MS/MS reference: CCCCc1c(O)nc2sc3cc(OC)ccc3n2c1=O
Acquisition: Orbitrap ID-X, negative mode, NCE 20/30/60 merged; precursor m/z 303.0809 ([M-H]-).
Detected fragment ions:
148.9942 3
150.0021 10
174.0021 4
174.9971 3
176.0177 8
201.0132 25
202.0211 8
215.0290 6
216.0367 3
243.0603 5
244.0678 54
259.0903 100
303.0798 31
